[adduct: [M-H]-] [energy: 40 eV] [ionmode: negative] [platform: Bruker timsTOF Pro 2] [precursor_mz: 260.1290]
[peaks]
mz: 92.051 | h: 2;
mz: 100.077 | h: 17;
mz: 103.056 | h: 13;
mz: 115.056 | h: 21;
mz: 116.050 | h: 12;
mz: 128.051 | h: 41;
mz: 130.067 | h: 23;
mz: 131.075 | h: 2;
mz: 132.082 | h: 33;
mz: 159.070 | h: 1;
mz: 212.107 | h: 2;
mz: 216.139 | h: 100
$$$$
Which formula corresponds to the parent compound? C15H19NO3
Structure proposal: CCC(C)C(=O)N1CCCc2c(C(=O)O)cccc21
